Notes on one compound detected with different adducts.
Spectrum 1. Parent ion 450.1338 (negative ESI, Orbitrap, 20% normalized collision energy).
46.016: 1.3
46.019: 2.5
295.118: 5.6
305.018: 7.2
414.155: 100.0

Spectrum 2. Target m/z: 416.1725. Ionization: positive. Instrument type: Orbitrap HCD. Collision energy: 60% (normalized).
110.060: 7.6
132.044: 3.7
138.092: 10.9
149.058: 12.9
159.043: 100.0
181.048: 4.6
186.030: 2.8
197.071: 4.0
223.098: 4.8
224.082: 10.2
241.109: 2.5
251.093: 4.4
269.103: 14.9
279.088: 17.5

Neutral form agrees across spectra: 415.1644 from 450.1338 as [M+Cl]-; 415.1652 from 416.1725 as [M+H]+.
{"formula": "C23H21N5O3", "fragments": "from the [M+Cl]- precursor, 414.155 C23H20N5O3-", "name": "3-{[(4-ETHOXYPHENYL)CARBAMOYL]METHYL}-N-PHENYL-[1,2,4]TRIAZOLO[4,3-A]PYRIDINE-6-CARBOXAMIDE", "smiles": "CCOc1ccc(NC(=O)Cc2nnc3ccc(C(=O)Nc4ccccc4)cn23)cc1"}
